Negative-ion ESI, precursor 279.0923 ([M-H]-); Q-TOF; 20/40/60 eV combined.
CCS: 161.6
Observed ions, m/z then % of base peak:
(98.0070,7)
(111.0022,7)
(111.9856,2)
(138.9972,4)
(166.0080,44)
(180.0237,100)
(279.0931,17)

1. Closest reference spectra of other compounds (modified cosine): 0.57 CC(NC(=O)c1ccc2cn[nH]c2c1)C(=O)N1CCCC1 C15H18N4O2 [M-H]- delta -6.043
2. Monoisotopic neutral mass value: 280.0994
3. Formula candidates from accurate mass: C12H16N4O2S (+0.6 ppm), C20H12N2 (-1.7 ppm), C10H18FN2O4P (+2.7 ppm), C7H17ClN8S (+3.7 ppm), C10H15F3N4S (+9.4 ppm); 29 CHNOPSFCl formulas within 10 ppm
4. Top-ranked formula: C12H16N4O2S
5. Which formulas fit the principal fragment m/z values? 180.0237 C7H6N3OS-; 166.0080 C6H4N3OS-
6. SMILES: CCC(C)NC(=O)Cn1cnc2snc(C)c2c1=O
